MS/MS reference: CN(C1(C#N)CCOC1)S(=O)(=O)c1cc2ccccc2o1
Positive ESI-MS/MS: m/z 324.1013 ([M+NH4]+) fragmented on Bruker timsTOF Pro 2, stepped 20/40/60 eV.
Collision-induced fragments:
strong (>30%): 100.076 280.064
medium (5-30%): 147.069 133.028 243.114 70.066 72.045 216.102 226.134 89.039 105.034
